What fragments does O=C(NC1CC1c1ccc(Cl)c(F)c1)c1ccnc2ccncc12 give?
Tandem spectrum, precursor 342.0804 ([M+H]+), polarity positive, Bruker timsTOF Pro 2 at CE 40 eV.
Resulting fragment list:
Strong: 130.053 [C8H6N2+]. Medium: 103.042,129.045 [C8H5N2+],134.053 [C9H7F+],144.069,159.055 [C9H7N2O+],174.066 [C9H8N3O+],185.059 [C10H7N3O+],186.065 [C10H8N3O+],198.066 [C11H8N3O+],342.081 [C18H14ClFN3O+].
